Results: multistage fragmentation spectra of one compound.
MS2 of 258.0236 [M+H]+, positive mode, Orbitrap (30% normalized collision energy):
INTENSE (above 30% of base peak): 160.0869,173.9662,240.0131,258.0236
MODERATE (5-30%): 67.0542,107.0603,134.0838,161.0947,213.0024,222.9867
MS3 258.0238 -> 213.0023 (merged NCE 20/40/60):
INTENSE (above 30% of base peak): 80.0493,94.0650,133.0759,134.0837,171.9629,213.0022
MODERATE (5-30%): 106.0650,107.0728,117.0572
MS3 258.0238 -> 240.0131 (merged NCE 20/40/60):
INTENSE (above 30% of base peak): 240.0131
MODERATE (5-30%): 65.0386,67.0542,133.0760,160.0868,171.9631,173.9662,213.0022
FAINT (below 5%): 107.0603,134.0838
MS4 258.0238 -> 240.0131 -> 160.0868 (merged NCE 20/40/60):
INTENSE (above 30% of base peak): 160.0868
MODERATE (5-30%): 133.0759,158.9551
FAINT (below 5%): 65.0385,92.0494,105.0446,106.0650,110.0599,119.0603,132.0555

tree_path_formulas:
C9H13BrN3O+ -(CH3NO)-> C8H10BrN2+
C9H13BrN3O+ -(H2O)-> C9H11BrN3+ -(BrH)-> C9H10N3+
formula: C9H12BrN3O
smiles: OC1(CNc2ncncc2Br)CCC1
